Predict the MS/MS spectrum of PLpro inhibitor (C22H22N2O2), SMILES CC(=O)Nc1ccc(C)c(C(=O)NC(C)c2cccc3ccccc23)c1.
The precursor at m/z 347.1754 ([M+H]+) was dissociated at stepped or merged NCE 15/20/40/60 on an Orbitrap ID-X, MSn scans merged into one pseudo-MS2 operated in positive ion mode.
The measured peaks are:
43.0179	8
79.0542	19
93.0573	8
95.0491	16
106.0651	52
108.0807	9
115.0542	13
127.0542	6
128.0620	18
129.0698	10
145.0648	10
148.0756	21
150.0464	6
152.0620	40
153.0699	59
154.0777	12
155.0855	100
166.0863	7
176.0707	47
193.0975	20
